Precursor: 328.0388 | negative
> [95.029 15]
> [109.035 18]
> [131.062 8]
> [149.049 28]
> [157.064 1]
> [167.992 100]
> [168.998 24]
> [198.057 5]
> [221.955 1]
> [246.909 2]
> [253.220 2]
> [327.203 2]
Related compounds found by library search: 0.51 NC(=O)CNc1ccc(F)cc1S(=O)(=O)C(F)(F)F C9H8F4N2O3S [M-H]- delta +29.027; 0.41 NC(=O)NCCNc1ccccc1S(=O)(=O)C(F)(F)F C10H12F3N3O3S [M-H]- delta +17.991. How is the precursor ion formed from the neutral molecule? [M-H]-. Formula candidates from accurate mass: C10H11F4N3O3S (+1.1 ppm), C15H8F5NO2 (-4.4 ppm), C13H10F3N3O2S (+4.5 ppm), C12H10ClF2N5O2 (-9.2 ppm); 89 CHNOPSFCl formulas within 10 ppm. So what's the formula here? C10H11F4N3O3S. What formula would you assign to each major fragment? 167.992 C7H3FNOS-. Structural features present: sulfone, aniline nitrogen, urea, benzene ring, trifluoromethyl, aryl fluoride. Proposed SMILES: NC(=O)NCCNc1ccc(F)cc1S(=O)(=O)C(F)(F)F. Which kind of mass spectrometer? Bruker timsTOF Pro 2. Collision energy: 40 eV. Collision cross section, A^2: 173.2.
